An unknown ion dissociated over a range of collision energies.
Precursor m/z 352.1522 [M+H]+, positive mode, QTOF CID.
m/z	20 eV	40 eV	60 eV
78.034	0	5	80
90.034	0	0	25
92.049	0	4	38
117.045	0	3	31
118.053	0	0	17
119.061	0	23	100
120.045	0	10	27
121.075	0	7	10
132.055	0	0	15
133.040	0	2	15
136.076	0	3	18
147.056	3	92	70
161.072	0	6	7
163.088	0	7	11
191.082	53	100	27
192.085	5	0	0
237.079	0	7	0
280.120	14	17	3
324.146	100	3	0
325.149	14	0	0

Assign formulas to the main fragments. 191.082 C10H11N2O2+, 163.088 C9H11N2O+, 147.056 C8H7N2O+, 133.040 C7H5N2O+, 132.055 C7H6N3+, 121.075 C7H9N2+, 120.045 C7H6NO+, 119.061 C7H7N2+
Give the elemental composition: C17H17N7O2
Write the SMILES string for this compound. O=C(Nc1cccc(-n2cnnn2)c1)c1ccc(N2CCOCC2)nc1
